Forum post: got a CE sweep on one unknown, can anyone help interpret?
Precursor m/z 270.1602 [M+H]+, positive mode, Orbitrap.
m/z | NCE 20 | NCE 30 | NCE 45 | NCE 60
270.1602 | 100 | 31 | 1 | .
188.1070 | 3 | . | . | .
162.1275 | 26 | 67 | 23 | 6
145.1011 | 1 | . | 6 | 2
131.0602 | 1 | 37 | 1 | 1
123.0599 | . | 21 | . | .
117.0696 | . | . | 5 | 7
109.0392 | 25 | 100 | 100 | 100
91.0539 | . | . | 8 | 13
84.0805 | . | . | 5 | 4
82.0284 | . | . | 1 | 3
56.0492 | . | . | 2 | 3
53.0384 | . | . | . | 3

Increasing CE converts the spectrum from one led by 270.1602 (C16H20N3O+) to one led by 109.0392 (C5H5N2O+).
{"fragments": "162.1275 C11H16N+, 109.0392 C5H5N2O+, 91.0539 C7H7+", "formula": "C16H19N3O", "smiles": "Cc1[nH]ncc1C(=O)N1CCC(c2ccccc2)CC1"}
